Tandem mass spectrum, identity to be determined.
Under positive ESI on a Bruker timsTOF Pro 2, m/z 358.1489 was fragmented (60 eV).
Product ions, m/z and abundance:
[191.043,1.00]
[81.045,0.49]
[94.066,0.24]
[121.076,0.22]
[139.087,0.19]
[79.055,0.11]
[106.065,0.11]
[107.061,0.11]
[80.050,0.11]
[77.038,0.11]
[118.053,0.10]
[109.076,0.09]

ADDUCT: [M+H]+
NEUTRAL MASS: 357.1413
FORMULA: C15H18F3N5O2
RDBE: 8
GROUPS: amide, pyrazole, trifluoromethyl
SMILES: Cc1nn(CC(F)(F)F)cc1C(=O)NCC1CCOC1c1cn[nH]c1
